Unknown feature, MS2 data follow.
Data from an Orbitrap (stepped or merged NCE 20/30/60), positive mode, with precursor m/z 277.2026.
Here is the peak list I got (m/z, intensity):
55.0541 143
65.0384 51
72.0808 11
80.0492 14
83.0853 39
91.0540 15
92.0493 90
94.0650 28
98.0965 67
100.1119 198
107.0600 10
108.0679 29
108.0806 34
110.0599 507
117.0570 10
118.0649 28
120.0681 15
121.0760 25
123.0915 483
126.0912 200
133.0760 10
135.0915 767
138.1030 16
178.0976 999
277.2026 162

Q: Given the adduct [M+H]+, what is the neutral mass? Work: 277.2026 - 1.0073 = 276.1953 Da.
Formula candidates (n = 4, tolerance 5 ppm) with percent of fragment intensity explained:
C15H24N4O +1.1 ppm, 100%
C12H25FN4O2 -3.0 ppm, 18%
C13H29N2O2P -4.9 ppm, 17%
Of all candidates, C15H24N4O explains the product ions best (+1.1 ppm, RDBE 6).
Major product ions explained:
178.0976 C9H12N3O+, loss of C6H13N
135.0915 C8H11N2+, loss of C7H14N2O
126.0912 C7H12NO+, loss of C8H13N3
123.0915 C7H11N2+, loss of C8H14N2O
110.0599 C6H8NO+, loss of C9H17N3
100.1119 C6H14N+, loss of C9H11N3O
55.0541 C4H7+, loss of C11H18N4O
Fragment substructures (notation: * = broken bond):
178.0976 *C(=O)NCc1cccnc1N(C)C
135.0915 *Cc1cccnc1N(C)C
126.0912 *C(=O)N1CCCCCC1
123.0915 *c1cccnc1N(C)C
The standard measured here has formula C15H24N4O and structure CN(C)c1ncccc1CNC(=O)N1CCCCCC1.
